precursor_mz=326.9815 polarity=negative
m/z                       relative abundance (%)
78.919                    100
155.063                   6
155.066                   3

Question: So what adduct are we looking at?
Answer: [M-H]-
Question: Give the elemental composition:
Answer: C12H13BrN2O2S
Question: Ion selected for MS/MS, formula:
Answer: C12H12BrN2O2S-
Question: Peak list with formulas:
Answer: 78.919 Br-
Question: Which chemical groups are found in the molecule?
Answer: amide, furan, thiazole, aryl bromide
Question: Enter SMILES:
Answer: CC(C)(C)c1csc(NC(=O)c2ccc(Br)o2)n1
Question: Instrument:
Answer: Bruker timsTOF Pro 2
Question: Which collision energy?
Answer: 40 eV
Question: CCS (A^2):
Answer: 172.6
